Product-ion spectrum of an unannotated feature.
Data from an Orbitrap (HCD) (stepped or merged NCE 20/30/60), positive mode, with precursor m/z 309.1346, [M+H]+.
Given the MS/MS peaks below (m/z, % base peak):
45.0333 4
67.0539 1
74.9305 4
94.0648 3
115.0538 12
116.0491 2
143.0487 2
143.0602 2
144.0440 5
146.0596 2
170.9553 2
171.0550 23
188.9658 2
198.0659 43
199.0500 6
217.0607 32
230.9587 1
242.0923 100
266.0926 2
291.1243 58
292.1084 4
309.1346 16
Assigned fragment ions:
291.1243 C17H15N4O+, 242.0923 C13H12N3O2+, 199.0500 C11H7N2O2+, 198.0659 C11H8N3O+, 171.0550 C10H7N2O+
Which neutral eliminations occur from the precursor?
H2O (water) to 291.1243
Composition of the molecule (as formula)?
C17H16N4O2
Which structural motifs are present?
amide, benzene ring, pyrazole
SMILES:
O=C(NCCn1cccc1)c1[nH]nc2c1COc1ccccc1-2
